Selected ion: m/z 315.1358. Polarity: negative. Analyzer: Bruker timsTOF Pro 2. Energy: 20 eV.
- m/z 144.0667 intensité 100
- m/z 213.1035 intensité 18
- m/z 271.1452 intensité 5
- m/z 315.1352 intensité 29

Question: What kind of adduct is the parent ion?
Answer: [M-H]-
Question: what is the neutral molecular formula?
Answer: C17H20N2O4
Question: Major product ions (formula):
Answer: 271.1452 C16H19N2O2-; 213.1035 C13H13N2O-; 144.0667 C6H10NO3-
Question: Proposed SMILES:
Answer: O=C(O)CC1COCCN1C(=O)CCc1ccc2[nH]ccc2c1
